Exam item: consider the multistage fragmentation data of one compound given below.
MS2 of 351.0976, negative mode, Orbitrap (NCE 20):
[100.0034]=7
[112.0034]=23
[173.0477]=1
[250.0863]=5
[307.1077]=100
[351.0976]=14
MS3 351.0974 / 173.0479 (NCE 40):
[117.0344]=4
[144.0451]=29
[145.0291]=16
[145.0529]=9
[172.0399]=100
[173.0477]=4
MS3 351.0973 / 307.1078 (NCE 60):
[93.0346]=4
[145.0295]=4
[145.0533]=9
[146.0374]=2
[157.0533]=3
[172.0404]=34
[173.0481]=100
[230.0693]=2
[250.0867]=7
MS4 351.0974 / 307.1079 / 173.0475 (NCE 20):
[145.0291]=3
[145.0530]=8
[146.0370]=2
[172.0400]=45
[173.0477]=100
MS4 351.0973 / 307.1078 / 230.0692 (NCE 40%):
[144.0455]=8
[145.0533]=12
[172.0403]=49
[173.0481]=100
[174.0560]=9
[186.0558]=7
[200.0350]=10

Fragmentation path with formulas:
C19H15N2O5-, minus C9H8NO3 gives C10H7NO2-
C19H15N2O5-, minus CO2 gives C18H15N2O3-, minus C8H8NO gives C10H7NO2-
C19H15N2O5-, minus CO2 gives C18H15N2O3-, minus C6H5 gives C12H10N2O3-
Which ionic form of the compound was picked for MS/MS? [M-H]-. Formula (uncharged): C19H16N2O5. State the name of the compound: Roxadustat. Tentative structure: c1cc2c(O)c(C(=O)NCC(=O)O)nc(C)c2cc1Oc1ccccc1.
